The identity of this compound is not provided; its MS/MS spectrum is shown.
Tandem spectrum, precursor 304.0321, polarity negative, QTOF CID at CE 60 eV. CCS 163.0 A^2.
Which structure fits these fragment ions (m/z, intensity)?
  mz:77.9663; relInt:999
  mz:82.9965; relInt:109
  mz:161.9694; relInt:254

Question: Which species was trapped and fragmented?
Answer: [M-H]-
Question: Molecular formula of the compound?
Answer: C11H15NO5S2
Question: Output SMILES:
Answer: O=C(O)C1(CNS(=O)(=O)c2cccs2)CCOCC1
Question: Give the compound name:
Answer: 4-[(thiophene-2-sulfonamido)methyl]oxane-4-carboxylic acid
